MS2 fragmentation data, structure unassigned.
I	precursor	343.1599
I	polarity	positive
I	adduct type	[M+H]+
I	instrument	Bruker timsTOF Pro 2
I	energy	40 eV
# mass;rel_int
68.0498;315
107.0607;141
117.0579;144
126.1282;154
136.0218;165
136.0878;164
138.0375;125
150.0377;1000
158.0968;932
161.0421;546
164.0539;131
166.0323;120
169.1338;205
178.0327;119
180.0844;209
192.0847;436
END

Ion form [M+H]+; neutral M computed as 343.1599 - 1.0073 = 342.1526.
formula_candidates=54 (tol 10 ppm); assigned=C18H22N4OS; error=+3.5 ppm; rdbe=10
Fragment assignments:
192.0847 C11H14NS+, loss of C7H9N3O
161.0421 C10H9S+, loss of C8H14N4O
158.0968 C11H12N+, loss of C7H11N3OS
150.0377 C8H8NS+, loss of C10H15N3O
68.0498 C4H6N+, loss of C14H17N3OS
In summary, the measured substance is c1ccn(C2CN(CC(=O)N3CCC(C)Sc4ccccc43)C2)n1, of composition C18H22N4OS.
Why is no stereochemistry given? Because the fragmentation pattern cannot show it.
